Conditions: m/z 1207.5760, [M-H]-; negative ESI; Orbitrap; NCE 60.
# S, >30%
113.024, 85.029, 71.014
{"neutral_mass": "1208.5826", "formula": "C57H92O27", "fragments": "113.024 C5H5O3-, 85.029 C4H5O2-, 71.014 C3H3O2-", "np_class": "Terpenoids; Triterpenoids", "name": "Butyroside A", "smiles": "CC1OC(OC2C(OC(=O)C34CCC(C)(C)CC3C3=CCC5C6(C)CC(O)C(OC7OC(CO)C(O)C(O)C7O)C(C)(CO)C6C(O)CC5(C)C3(C)CC4)OCC(O)C2O)C(O)C(O)C1OC1OCC(O)C(OC2OCC(O)(CO)C2O)C1O", "reported_from": "Diploknema butyracea, Argania spinosa"}
